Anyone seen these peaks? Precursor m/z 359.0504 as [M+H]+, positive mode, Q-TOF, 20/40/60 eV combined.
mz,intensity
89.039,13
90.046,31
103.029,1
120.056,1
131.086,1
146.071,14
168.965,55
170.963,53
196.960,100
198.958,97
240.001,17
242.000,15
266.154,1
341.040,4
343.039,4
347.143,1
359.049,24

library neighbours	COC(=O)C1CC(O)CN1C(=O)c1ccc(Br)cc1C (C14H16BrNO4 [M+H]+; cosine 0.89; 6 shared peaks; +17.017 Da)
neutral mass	358.0429
formula	C16H15BrN4O
precursor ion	C16H16BrN4O+
fragments	341.040 C16H14BrN4+, 240.001 C10H11BrNO+, 196.960 C8H6BrO+, 168.965 C7H6Br+, 146.071 C8H8N3+, 90.046 C7H6+, 89.039 C7H5+
groups	amide; nitrile; benzene ring; pyridine; aryl bromide
name	5-bromo-N-{2-[(5-cyanopyridin-2-yl)amino]ethyl}-2-methylbenzamide
smiles	Cc1ccc(Br)cc1C(=O)NCCNc1ccc(C#N)cn1
